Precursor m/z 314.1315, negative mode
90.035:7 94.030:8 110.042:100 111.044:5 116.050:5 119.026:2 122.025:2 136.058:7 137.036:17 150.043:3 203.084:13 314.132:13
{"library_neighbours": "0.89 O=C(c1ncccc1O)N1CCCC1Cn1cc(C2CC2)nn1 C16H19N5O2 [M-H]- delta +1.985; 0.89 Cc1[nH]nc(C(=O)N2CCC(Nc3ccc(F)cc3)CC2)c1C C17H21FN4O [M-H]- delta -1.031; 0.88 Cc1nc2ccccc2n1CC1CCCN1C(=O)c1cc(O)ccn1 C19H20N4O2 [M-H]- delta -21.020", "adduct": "[M-H]-", "candidate_formulas": "C9H20ClF2N7O (+0.6 ppm), C17H18FN3O2 (+1.5 ppm), C20H17N3O (+5.1 ppm); 33 CHNOPSFCl formulas within 10 ppm", "formula": "C17H18FN3O2", "groups": "amide, aniline nitrogen, benzene ring, pyridine, piperidine, aryl fluoride", "smiles": "O=C(c1cccnc1O)N1CCC(Nc2ccccc2F)CC1", "instrument": "Bruker timsTOF Pro 2", "collision_energy": "40 eV", "ccs": "174.7"}
